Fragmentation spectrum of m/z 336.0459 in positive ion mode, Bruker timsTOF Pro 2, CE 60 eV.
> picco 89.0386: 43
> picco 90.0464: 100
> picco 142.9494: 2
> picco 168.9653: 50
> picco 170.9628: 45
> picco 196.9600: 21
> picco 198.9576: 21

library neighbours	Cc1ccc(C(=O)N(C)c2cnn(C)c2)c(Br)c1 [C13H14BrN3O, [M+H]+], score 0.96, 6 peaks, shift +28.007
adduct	[M+H]+
formula	C13H14BrN5O
smiles	N(Cc1nnnn1C1CC1)C(=O)c1ccc(C)cc1Br
